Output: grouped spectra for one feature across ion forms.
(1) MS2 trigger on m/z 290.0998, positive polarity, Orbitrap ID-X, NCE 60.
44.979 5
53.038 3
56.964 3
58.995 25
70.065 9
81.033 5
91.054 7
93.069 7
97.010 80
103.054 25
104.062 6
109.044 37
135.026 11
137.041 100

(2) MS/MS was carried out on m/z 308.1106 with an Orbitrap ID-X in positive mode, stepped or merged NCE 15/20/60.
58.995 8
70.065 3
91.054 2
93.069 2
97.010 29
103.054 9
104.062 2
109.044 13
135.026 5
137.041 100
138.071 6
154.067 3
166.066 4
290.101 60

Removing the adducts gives 307.1031 from 290.0998 as [M+H-H2O]+, 307.1033 from 308.1106 as [M+H]+.
Q: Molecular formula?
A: C16H18FNO2S
Q: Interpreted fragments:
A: from the [M+H-H2O]+ precursor, 137.041 C8H9S+; 135.026 C8H7S+; 109.044 C7H6F+; 103.054 C8H7+; 97.010 C5H5S+
Q: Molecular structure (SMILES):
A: CC(O)(CNC(=O)Cc1ccc(F)cc1)Cc1ccsc1
